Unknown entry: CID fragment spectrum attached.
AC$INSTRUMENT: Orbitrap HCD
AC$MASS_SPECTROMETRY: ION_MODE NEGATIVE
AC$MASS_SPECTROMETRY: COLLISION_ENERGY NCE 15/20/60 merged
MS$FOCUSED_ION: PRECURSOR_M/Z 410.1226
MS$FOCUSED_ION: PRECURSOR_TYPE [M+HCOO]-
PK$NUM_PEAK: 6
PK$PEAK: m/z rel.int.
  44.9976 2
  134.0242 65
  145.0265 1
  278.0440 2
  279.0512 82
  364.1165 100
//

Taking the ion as [M+HCOO]-, the neutral mass is 410.1226 - 44.9982 = 365.1244 Da.
Elemental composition C19H18F3NO3 (+1.4 ppm, RDBE 10), picked from 50 formulas within 5 ppm.
Breaking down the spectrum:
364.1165 C19H17F3NO3-, loss of formic acid from the adduct (CH2O2)
279.0512 C14H8F3NO2-, loss of C6H11O3
134.0242 C7H4NO2-, loss of C13H15F3O3
Final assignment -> N-[4-(tetrahydro-2-furanylmethoxy)phenyl]-3-(trifluoromethyl)benzamide, C19H18F3NO3, O=C(Nc1ccc(OCC2CCCO2)cc1)c1cccc(C(F)(F)F)c1
